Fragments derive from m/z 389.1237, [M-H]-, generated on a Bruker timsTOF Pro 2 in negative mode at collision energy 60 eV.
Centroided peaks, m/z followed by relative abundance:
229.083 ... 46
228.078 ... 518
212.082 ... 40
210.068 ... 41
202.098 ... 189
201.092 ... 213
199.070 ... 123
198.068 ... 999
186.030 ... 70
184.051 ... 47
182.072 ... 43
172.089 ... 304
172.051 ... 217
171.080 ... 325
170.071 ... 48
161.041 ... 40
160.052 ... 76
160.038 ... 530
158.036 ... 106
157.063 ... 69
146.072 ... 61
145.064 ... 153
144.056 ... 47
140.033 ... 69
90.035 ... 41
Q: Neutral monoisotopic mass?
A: 390.1304
Q: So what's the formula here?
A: C19H17F3N4O2
Q: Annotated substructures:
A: amide, benzene ring, pyridine, imidazole, trifluoromethyl
Q: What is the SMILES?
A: Cc1ncc(C(F)(F)F)cc1C(=O)Nc1ccc2[nH]c(C3CCCO3)nc2c1
